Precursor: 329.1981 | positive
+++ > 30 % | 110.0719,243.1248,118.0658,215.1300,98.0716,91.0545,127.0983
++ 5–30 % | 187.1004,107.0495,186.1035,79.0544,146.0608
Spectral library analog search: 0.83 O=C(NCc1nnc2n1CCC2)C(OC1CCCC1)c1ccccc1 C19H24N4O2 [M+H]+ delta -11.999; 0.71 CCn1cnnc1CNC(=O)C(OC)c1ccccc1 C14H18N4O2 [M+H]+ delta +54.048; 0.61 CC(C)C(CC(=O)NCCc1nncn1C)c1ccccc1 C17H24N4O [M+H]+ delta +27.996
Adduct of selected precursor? [M+H]+
Neutral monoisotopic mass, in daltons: 328.1899
What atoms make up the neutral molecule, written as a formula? C18H24N4O2
Hallmark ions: 91.0545 = benzyl/tropylium
Functional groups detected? amide; benzene ring
Proposed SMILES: CCn1cnnc1CNC(=O)C(OC1CCCC1)c1ccccc1
Instrument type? Bruker timsTOF Pro 2
Which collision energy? 40 eV
Collision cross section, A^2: 184.3
